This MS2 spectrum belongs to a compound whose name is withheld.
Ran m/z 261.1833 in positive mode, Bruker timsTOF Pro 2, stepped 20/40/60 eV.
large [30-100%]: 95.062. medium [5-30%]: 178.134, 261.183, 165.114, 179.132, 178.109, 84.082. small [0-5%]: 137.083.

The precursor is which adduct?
[M+H]+
Peak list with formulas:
178.134 C10H16N3+; 165.114 C8H13N4+; 137.083 C6H9N4+; 95.062 C5H7N2+; 84.082 C5H10N+
Which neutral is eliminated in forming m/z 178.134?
C3H5N3
Key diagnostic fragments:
84.082 = tetrahydropyridinium (piperidine type)
Top-ranked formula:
C13H20N6
Compound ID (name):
2-(5-methyl-1H-1,2,4-triazol-3-yl)-1-[(1-methyl-1H-pyrazol-5-yl)methyl]piperidine
Give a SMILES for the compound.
[nH]1nc(C2CCCCN2Cc2ccnn2C)nc1C
